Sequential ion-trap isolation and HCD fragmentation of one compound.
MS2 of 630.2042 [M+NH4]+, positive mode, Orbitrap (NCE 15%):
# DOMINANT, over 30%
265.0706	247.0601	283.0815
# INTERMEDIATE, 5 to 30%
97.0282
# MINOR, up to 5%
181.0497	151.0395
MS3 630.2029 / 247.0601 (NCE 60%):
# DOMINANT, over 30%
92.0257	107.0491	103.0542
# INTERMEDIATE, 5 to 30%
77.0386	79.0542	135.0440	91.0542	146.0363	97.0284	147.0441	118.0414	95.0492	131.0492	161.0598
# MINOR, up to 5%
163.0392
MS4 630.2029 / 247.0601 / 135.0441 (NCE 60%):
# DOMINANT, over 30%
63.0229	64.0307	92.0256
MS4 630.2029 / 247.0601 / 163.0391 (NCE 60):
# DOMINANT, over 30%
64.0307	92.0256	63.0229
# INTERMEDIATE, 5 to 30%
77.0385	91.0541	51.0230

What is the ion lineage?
C27H36NO16+, minus C14H25NO11 gives C13H11O5+, minus C5H4O3 gives C8H7O2+
C27H36NO16+, minus C14H25NO11 gives C13H11O5+, minus C4H4O2 gives C9H7O3+
1. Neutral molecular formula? C27H32O16
2. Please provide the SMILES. COc1cc(C(=O)OCC2(O)COC(OC3C(Oc4ccc(C(=O)O)cc4OC)OC(CO)C(O)C3O)C2O)ccc1O
